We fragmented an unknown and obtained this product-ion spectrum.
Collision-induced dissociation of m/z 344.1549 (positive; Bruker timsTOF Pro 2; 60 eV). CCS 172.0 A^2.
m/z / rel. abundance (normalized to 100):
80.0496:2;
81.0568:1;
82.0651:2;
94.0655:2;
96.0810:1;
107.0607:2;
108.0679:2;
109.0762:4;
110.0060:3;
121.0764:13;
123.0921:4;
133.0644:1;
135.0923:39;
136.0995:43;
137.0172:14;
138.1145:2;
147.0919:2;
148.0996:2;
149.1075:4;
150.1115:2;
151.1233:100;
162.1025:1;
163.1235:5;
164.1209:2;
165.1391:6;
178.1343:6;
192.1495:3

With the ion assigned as [M+H]+, the free molecule has mass 344.1549 - 1.0073 = 343.1476.
Candidate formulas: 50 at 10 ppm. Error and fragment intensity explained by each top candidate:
C14H22FN5O2S -0.6 ppm, 100%
C17H21N5OS +2.7 ppm, 99%
C13H21N5O6 -4.5 ppm, 99%
C14H25N5OS2 -7.1 ppm, 99%
The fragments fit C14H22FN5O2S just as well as C17H21N5OS, but the true formula is C17H21N5OS (+2.7 ppm, RDBE 10).
Explaining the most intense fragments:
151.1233 C9H15N2+, loss of C8H7N3OS
137.0172 C6H5N2S+, loss of C11H17N3O
136.0995 C8H12N2+, loss of C9H10N3OS
135.0923 C8H11N2+, loss of C9H11N3OS
121.0764 C7H9N2+, loss of C10H13N3OS
Fragment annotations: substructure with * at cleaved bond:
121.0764 *c1nc(C(C)C)n(C)c1*
Hence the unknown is CC(C)c1nc2c(n1C)CCN(Cc1nc(-c3cccs3)no1)C2, corresponding to C17H21N5OS.
